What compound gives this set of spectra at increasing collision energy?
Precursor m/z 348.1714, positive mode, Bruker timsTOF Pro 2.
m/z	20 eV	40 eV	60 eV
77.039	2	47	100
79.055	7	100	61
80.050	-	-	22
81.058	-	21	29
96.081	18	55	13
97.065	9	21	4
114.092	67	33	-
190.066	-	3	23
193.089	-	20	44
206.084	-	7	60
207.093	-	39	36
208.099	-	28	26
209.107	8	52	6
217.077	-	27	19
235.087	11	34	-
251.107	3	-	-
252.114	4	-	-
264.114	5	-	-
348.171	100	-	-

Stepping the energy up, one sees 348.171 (C21H22N3O2+) lose its lead to 77.039 (C6H5+).
Fragmented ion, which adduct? [M+H]+
MS2 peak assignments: 235.087 C15H11N2O+, 217.077 C15H9N2+, 209.107 C14H13N2+, 208.099 C14H12N2+, 207.093 C14H11N2+, 206.084 C14H10N2+, 193.089 C14H11N+, 190.066 C14H8N+
Neutral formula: C21H21N3O2
Translate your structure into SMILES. c1ccccc1-c1[nH]c2ccccc2c1NC(=O)N1CC2C(CO)C2C1
